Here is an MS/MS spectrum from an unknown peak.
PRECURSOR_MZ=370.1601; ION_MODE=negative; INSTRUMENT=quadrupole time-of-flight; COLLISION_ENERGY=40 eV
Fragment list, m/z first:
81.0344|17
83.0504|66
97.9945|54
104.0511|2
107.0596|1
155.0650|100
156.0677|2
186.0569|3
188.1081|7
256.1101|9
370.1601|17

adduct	[M-H]-
formula	C20H25N3O2S
smiles	CC(C)(C)c1cnc(NC(=O)C(c2ccccc2)N2CCCCC2=O)s1
name	N-(5-tert-butyl-1,3-thiazol-2-yl)-2-(2-oxopiperidin-1-yl)-2-phenylacetamide
